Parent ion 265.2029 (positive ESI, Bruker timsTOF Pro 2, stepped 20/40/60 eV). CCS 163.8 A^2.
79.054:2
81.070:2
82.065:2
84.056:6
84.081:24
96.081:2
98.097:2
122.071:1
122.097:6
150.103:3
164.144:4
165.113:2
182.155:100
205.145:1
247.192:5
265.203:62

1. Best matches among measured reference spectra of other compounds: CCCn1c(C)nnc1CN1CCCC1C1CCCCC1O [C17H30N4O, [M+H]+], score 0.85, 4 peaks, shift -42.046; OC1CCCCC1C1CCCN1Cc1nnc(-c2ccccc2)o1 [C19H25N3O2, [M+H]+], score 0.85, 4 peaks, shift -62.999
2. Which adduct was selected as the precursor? [M+H]+
3. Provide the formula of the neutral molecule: C14H24N4O
4. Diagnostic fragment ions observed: 84.081 = tetrahydropyridinium (piperidine type)
5. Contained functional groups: alcohol; tertiary amine; piperidine
6. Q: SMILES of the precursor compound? C=CCCC(O)CN1CCCCC1c1n[nH]c(C)n1
7. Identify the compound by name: 1-[2-(5-methyl-1H-1,2,4-triazol-3-yl)piperidin-1-yl]hex-5-en-2-ol
